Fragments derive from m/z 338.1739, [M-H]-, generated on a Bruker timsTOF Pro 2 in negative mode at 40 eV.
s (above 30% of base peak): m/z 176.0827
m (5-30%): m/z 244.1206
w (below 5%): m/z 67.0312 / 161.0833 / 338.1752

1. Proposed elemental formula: C17H21N7O
2. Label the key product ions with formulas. 244.1206 C12H14N5O-, 176.0827 C9H10N3O-
3. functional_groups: amide, pyrazole
4. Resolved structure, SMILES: c1ccn(CCn2ccc(C(=O)Nc3cc(C4CCCC4)[nH]n3)n2)n1
